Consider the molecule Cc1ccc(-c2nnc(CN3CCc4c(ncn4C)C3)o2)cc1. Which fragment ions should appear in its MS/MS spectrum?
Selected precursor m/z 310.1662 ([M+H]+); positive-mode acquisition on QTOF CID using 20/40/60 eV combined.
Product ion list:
91.0547; 2 = C7H7+ / 94.0530; 4 = C5H6N2+ / 109.0766; 74 = C6H9N2+ / 119.0496; 7 / 121.0765; 8 = C7H9N2+ / 123.0924; 5 = C7H11N2+ / 150.1033; 100 = C8H12N3+ / 310.1669; 26 = C17H20N5O+
Ion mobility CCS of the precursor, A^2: 172.3
